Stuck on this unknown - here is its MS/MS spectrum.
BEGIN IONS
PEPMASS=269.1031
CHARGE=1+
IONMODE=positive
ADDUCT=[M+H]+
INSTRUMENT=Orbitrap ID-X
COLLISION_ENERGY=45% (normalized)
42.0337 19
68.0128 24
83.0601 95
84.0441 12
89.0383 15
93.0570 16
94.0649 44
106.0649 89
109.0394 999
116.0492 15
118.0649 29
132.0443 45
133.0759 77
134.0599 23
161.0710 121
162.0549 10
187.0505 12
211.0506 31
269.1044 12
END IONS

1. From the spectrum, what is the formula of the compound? C14H12N4O2
2. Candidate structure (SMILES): c1(C)[nH]ncc1C(=O)Nc1cccc(-c2cnco2)c1
